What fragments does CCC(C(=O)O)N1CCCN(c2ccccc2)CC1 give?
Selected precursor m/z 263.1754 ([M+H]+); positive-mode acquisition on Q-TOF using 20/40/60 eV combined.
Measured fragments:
mass/charge,abundance,label
77.0391,0.07,C6H5+
84.0815,0.03,C5H10N+
86.0969,0.07,C5H12N+
91.0549,0.02,C7H7+
98.0970,0.03,C6H12N+
104.0508,0.04,C7H6N+
106.0658,0.19,C7H8N+
116.1078,0.07,C6H14NO+
118.0659,0.05,C8H8N+
120.0816,0.16,C8H10N+
130.0871,0.05,C6H12NO2+
132.0818,0.05,C9H10N+
134.0974,0.23,C9H12N+
144.1028,0.10,C7H14NO2+
146.0976,0.06,C10H12N+
217.1705,0.36,C14H21N2+
235.1448,0.03,C13H19N2O2+
263.1757,1.00,C15H23N2O2+
